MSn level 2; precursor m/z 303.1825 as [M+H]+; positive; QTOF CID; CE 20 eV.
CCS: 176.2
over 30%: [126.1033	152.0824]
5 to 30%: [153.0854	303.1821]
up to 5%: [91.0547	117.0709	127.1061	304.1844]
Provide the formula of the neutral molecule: C16H22N4O2
What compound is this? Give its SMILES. CCc1cc(NC(=O)NC(CO)Cc2ccccc2)n(C)n1
What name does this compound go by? 3-(3-ethyl-1-methyl-1H-pyrazol-5-yl)-1-[(2S)-1-hydroxy-3-phenylpropan-2-yl]urea
